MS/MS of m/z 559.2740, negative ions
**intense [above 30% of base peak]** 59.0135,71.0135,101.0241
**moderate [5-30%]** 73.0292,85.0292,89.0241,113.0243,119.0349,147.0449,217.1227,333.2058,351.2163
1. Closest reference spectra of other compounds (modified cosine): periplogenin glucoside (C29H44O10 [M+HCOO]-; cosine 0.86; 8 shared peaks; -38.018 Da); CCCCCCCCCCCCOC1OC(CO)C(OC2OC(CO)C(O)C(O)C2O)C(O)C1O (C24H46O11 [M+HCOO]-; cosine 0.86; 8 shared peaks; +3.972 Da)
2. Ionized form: [M+HCOO]-
3. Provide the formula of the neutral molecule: C26H42O10
4. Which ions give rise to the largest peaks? 351.2163 C20H31O5-; 217.1227 C14H17O2-; 101.0241 C4H5O3-; 89.0241 C3H5O3-; 85.0292 C4H5O2-; 73.0292 C3H5O2-; 71.0135 C3H3O2-; 59.0135 C2H3O2-
5. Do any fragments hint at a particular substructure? 113.0243 = hexuronic-acid or hexose ring fragment, 59.0135 = acetate or sugar cross-ring ion
6. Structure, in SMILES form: CC1(CCOC2OC(CO)C(O)C(O)C2O)CCC23OC2(C1)C(O)CC1C(C)(C(=O)O)CCCC13C
7. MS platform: Orbitrap ID-X
8. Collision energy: NCE 60%
